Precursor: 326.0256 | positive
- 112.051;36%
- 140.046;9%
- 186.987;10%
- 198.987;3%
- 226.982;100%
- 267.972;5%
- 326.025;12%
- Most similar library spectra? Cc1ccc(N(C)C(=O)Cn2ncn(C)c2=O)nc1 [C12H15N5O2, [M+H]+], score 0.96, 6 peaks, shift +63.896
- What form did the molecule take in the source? [M+H]+
- Which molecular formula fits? C11H12BrN5O2
- Precursor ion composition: C11H13BrN5O2+
- MS2 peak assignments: 226.982 C8H8BrN2O+, 186.987 C6H8BrN2+, 140.046 C5H6N3O2+, 112.051 C4H6N3O+
- Annotated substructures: amide, pyridine, aryl bromide
- Give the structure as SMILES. n1(CC(=O)N(C)c2cc(Br)ccn2)ncn(C)c1=O
- MS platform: Bruker timsTOF Pro 2
- Energy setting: 20 eV
- Collision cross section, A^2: 161.1
